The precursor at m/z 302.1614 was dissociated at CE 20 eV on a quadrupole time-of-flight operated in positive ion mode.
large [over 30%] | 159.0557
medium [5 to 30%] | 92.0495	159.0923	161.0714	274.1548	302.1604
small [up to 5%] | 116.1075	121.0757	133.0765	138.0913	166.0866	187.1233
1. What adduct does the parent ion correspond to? [M+H]+
2. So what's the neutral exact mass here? 301.1539
3. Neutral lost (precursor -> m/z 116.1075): C9H6N4O
4. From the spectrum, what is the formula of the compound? C15H19N5O2
5. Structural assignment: CC1CCOCCN1C(=O)c1cn(Cc2ccccn2)nn1
